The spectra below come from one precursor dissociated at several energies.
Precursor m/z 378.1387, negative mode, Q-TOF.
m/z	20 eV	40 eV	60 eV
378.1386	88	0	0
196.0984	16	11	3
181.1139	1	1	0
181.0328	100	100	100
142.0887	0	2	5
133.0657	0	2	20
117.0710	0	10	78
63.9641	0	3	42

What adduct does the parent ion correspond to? [M-H]-. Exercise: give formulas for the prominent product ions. 196.0984 C10H14NO3-, 181.0328 C9H9O2S-, 133.0657 C9H9O-, 117.0710 C9H9-, 63.9641 O2S-. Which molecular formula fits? C19H25NO5S. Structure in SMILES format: CC1(C(=O)O)CCN(C(=O)CCS(=O)(=O)c2ccc3c(c2)CCC3)CC1.
